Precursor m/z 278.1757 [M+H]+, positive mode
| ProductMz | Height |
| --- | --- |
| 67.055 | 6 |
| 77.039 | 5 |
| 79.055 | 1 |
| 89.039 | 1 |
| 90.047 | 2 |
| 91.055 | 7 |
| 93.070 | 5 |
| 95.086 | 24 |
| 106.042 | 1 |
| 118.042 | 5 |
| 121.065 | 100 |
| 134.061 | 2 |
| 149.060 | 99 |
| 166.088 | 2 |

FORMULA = C16H23NO3
PRECURSOR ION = C16H24NO3+
DIAGNOSTIC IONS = 91.055 = benzyl/tropylium, 77.039 = phenyl
RDBE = 6
GROUPS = ester; alcohol; methoxy; secondary amine; benzene ring
SMILES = COC(=O)c1ccc(CNC2CCCC2(C)CO)cc1
INSTRUMENT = Bruker timsTOF Pro 2
COLLISION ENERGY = 40 eV
CCS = 172.6
